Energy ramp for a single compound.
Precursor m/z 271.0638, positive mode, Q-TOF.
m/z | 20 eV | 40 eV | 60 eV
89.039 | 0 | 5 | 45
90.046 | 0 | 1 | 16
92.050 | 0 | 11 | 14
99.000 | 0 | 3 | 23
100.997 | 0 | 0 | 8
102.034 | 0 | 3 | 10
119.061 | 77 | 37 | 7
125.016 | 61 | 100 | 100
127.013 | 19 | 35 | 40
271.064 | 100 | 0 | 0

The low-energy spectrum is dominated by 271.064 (C15H12ClN2O+), the high-energy spectrum by 125.016 (C7H6Cl+).
1. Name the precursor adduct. [M+H]+
2. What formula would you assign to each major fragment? 125.016 C7H6Cl+, 119.061 C7H7N2+, 102.034 C7H4N+, 92.050 C6H6N+, 90.046 C7H6+, 89.039 C7H5+
3. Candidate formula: C15H11ClN2O
4. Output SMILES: N#Cc1ccc(NC(=O)Cc2ccc(Cl)cc2)cc1
5. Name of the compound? 2-(4-chlorophenyl)-N-(4-cyanophenyl)acetamide
